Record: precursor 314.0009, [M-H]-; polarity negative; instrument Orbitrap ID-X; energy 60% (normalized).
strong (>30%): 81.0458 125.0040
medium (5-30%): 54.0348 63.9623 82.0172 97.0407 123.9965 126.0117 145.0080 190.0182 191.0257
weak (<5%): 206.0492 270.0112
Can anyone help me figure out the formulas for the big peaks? 145.0080 C4H5N2O2S-; 126.0117 C6H5ClN-; 123.9965 C6H3ClN-; 81.0458 C4H5N2-; 63.9623 O2S-
Neutral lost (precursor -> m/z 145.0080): C7H4ClNO2
Candidate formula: C11H10ClN3O4S
IHD? 8
Proposed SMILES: O=S(=O)(Nc1ccc(Cl)cc1C(=O)O)c1ccnn1C
Name: 5-chloro-2-(1-methyl-1H-pyrazole-5-sulfonamido)benzoic acid
